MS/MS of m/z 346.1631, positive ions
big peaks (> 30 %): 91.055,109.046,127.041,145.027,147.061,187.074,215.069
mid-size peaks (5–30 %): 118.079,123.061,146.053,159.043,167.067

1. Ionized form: [M+H]+
2. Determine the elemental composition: C17H22F3NO3
3. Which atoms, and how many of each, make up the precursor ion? C17H23F3NO3+
4. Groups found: amide, alcohol, methoxy, benzene ring, pyrrolidine, trifluoromethyl
5. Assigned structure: COC1CC(CO)N(C(=O)c2ccc(C(C)(C)C(F)(F)F)cc2)C1
6. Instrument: Bruker timsTOF Pro 2
7. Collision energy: 60 eV
8. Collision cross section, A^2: 181.5
